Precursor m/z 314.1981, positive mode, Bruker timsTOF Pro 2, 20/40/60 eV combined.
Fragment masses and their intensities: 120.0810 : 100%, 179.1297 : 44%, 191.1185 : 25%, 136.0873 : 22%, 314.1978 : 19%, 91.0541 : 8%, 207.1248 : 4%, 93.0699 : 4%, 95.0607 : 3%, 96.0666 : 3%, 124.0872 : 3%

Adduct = [M+H]+
Formula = C17H23N5O
Smiles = Cc1ccc(NC(=O)CN(C)Cc2nc(C3CC3)nn2C)cc1
